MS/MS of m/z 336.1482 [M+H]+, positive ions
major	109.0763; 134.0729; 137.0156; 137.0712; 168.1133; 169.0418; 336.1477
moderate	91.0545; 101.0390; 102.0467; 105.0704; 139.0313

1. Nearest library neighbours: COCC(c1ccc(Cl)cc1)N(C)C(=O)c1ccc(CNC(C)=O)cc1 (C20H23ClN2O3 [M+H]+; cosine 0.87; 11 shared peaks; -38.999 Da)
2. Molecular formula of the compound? C17H22ClN3O2
3. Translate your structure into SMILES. Cc1n[nH]c(C)c1CC(=O)N(C)C(COC)c1ccc(Cl)cc1
4. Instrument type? Bruker timsTOF Pro 2
5. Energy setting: 20/40/60 eV combined
6. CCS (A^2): 187.7
